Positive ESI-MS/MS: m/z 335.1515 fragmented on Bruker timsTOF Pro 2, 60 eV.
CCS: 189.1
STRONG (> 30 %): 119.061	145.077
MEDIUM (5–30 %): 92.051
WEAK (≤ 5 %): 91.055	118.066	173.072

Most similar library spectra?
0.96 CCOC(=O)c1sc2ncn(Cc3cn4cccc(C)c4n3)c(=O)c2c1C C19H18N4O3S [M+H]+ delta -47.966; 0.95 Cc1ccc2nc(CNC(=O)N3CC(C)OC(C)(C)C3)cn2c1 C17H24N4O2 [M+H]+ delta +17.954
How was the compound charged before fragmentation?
[M+H]+
Formula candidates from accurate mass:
C12H24F2O8 (+0.9 ppm), C19H18N4O2 (+3.7 ppm), C17H28Cl2O2 (-7.2 ppm); 55 CHNOPSFCl formulas within 10 ppm
Anyone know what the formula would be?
C19H18N4O2
Substructures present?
amide; lactam; benzene ring; pyridine; imidazole
Structure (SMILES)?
Cc1cccn2cc(CC(=O)Nc3ccc4c(c3)CCC(=O)N4)nc12
